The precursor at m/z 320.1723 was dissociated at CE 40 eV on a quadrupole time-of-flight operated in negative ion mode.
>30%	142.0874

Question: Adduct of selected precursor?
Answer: [M-H]-
Question: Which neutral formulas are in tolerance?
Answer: C15H23N5O3 (-1.6 ppm), C14H28ClN3O3 (-7.3 ppm), C11H27N7S2 (+8.2 ppm); 16 CHNOPSFCl formulas within 10 ppm
Question: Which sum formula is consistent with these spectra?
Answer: C15H23N5O3
Question: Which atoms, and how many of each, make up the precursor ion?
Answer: C15H22N5O3-
Question: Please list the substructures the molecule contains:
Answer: carboxylic acid; urea; piperidine; pyrimidine
Question: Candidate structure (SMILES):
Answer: CN(C)c1nccc(CNC(=O)N2CCCC(CC(=O)O)C2)n1
